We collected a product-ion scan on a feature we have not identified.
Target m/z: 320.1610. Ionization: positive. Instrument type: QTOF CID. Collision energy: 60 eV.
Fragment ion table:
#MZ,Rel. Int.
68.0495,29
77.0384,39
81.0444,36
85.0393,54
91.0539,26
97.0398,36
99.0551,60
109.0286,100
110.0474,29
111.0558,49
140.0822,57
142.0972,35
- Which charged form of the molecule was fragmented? [M+H]+
- Proposed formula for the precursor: C16H22N3O4+
- Indicative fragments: 77.0384 = phenyl
- Provide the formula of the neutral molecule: C16H21N3O4
- Assigned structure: COc1ccc(OC(C)C(=O)N2CCN3C(=O)NCC3C2)cc1
